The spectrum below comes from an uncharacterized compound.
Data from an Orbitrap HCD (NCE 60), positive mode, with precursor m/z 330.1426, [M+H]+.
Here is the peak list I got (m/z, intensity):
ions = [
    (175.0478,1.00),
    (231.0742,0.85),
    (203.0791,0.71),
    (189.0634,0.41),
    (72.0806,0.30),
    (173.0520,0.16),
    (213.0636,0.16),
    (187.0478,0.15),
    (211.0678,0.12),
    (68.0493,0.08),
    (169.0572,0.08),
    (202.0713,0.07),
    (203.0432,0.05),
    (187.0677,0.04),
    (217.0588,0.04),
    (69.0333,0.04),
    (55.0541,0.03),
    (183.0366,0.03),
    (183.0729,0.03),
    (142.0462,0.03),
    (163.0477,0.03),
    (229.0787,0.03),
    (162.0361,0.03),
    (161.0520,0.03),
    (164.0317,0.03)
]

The [M+H]+ assignment implies a neutral mass of 330.1426 - 1.0073 = 329.1353 Da.
How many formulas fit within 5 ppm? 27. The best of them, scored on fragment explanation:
C10H24N3O7P +0.4 ppm, 86%
C15H18F3N3O2 +0.6 ppm, 100%
C10H24FN5O2S2 -0.7 ppm, 93%
C13H15N9O2 +1.4 ppm, 85%
C9H20FN5O7 +2.0 ppm, 74%
Highest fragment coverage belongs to C15H18F3N3O2, which deviates by +0.6 ppm and has RDBE 7.
Fragments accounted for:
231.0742 C10H10F3N2O+, loss of C5H9NO
213.0636 C10H8F3N2+, loss of C5H11NO2
211.0678 C10H9F2N2O+, loss of C5H10FNO
203.0791 C9H10F3N2+, loss of C6H9NO2
189.0634 C8H8F3N2+, loss of C7H11NO2
187.0478 C8H6F3N2+, loss of C7H13NO2
175.0478 C7H6F3N2+, loss of C8H13NO2
72.0806 C4H10N+, loss of C11H9F3N2O2
68.0493 C4H6N+, loss of C11H13F3N2O2
Here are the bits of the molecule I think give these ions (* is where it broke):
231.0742 *C1CN(c2cccc(C(F)(F)F)n2)CCO1
203.0791 *CCN(C*)c1cccc(C(F)(F)F)n1
72.0806 *N1CCCC1
68.0493 *N1CCCC1
Identified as c1ccc(N2CCOC(C(=O)N3CCCC3)C2)nc1C(F)(F)F (molecular formula C15H18F3N3O2).
